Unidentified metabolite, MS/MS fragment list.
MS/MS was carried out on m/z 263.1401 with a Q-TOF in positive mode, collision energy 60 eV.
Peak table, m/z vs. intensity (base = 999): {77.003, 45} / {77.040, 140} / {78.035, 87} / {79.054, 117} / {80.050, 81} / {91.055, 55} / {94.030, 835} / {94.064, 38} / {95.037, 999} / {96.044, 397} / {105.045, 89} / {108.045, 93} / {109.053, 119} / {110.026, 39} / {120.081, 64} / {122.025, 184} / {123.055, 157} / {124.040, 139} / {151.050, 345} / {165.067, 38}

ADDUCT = [M+H]+
FORMULA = C14H18N2O3
GROUPS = amide; phenol; alcohol; pyridine; pyrrolidine
SMILES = O=C(c1cncc(O)c1)N1CCC(O)C12CCCC2
